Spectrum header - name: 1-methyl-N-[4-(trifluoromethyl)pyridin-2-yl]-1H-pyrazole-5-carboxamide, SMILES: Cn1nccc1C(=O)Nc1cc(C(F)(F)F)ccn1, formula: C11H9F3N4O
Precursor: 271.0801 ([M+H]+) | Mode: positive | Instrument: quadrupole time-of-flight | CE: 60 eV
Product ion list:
75.005 9
82.030 4
83.061 2
109.040 100
126.016 28
146.022 24
Collision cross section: 156.0
